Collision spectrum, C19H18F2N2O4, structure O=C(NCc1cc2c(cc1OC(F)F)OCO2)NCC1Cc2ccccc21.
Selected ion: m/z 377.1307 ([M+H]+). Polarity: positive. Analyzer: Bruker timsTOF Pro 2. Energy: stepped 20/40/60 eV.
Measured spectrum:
[
151.0394 | 100 "C8H7O3+"
201.0363 | 62 "C9H7F2O3+"
153.0355 | 19
178.0504 | 13 "C9H8NO3+"
377.1312 | 10 "C19H19F2N2O4+"
97.0448 | 5
134.0969 | 5 "C9H12N+"
77.0388 | 5 "C6H5+"
]
